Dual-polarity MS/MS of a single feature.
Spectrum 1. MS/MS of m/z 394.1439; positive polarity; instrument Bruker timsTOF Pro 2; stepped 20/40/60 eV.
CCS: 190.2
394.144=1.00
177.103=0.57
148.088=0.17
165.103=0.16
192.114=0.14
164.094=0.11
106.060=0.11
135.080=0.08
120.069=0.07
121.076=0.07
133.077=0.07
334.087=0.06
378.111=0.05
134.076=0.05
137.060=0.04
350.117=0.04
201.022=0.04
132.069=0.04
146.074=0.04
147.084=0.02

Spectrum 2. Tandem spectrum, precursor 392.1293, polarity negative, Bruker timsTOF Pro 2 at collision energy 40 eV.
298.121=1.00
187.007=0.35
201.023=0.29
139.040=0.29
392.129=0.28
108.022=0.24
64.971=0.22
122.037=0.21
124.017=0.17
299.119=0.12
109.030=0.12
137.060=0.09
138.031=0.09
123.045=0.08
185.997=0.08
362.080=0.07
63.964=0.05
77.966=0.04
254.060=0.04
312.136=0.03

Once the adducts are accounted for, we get 393.1366 from 394.1439 as [M+H]+, 393.1366 from 392.1293 as [M-H]-.
- Provide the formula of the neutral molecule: C18H23N3O5S
- Assign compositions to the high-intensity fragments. from the [M-H]- precursor, 201.023 C8H9O4S-, 187.007 C7H7O4S-, 137.060 C8H9O2-, 123.045 C7H7O2-, 64.971 HO2S-
- SMILES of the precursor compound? COc1ccc(S(=O)(=O)NCc2ccc(N3CCOCC3)nc2)cc1OC
- What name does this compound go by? 3,4-dimethoxy-N-{[6-(morpholin-4-yl)pyridin-3-yl]methyl}benzene-1-sulfonamide
